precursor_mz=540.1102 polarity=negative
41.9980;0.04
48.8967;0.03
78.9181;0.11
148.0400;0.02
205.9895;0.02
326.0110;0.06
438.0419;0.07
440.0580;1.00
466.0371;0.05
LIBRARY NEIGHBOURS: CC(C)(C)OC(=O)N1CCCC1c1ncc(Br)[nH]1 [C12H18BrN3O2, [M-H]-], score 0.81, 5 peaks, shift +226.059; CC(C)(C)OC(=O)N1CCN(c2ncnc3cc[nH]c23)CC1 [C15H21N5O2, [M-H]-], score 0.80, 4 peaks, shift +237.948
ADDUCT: [M-H]-
FORMULA: C27H26BrF2N3O2
DIAGNOSTIC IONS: 41.9980 = cyanate
SMILES: N1(C(=O)OC(C)(C)C)CC2(CC2)CC1c1ncc(-c2ccc3c(c2)C(F)(F)c2cc(Br)ccc2-3)[nH]1
INSTRUMENT: Orbitrap ID-X
COLLISION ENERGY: 45% (normalized)
